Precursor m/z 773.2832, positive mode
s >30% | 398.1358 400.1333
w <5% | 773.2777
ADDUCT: [2M+Na]+
FORMULA: C18H22ClN5O2
INSTRUMENT: Bruker timsTOF Pro 2
COLLISION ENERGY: 20 eV
CCS: 262.6
